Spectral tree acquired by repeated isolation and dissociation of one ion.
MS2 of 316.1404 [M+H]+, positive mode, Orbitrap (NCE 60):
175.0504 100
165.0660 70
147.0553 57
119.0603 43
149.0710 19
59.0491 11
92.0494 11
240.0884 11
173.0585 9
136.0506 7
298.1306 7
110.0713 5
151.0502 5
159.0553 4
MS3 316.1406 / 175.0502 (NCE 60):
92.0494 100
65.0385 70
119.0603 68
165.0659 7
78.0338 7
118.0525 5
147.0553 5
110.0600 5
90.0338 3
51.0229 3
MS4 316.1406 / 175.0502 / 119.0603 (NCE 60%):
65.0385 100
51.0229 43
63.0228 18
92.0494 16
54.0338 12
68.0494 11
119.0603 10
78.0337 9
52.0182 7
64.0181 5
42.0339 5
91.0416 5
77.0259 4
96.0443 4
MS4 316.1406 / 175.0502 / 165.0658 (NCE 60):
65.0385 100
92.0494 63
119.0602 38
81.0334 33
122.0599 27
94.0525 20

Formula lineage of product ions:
C15H18N5O3+, minus C6H11N3O gives C9H7N2O2+, minus C2O2 gives C7H7N2+
Give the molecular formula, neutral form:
C15H17N5O3
Proposed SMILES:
COCCn1ccc(NC(=O)c2ccc3c(c2)[nH]c(=O)n3C)n1
Name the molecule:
N-[1-(2-methoxyethyl)-1H-pyrazol-3-yl]-1-methyl-2-oxo-2,3-dihydro-1H-1,3-benzodiazole-5-carboxamide
